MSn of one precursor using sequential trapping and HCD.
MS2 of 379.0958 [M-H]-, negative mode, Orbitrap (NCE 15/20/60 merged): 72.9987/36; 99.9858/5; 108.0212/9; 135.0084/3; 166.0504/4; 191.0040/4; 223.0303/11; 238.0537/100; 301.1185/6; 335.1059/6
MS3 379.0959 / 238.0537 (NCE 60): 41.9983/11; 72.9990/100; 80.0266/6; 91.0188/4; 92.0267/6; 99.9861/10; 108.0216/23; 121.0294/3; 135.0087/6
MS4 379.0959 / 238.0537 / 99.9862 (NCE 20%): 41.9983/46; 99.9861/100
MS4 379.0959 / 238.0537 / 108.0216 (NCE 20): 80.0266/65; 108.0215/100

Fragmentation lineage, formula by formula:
C17H19N2O6S-, minus C6H7NO3 gives C11H12NO3S-, minus C8H10O2 gives C3H2NOS-
C17H19N2O6S-, minus C6H7NO3 gives C11H12NO3S-, minus C5H8NOS gives C6H4O2-
Question: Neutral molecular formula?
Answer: C17H20N2O6S
Question: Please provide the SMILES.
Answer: COc1cccc(OC)c1C(=O)NC1C(=O)N2C1SC(C)(C)C2C(=O)O
Question: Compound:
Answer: methicillin
